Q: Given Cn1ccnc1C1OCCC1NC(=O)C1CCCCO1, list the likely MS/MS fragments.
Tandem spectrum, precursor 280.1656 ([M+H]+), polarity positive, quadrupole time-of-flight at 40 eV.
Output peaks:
83.061  12.0
85.065  58.5
123.093  29.5
138.103  35.8
150.103  100.0
151.087  44.7
168.114  33.0
234.160  11.9
Collision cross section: 166.4
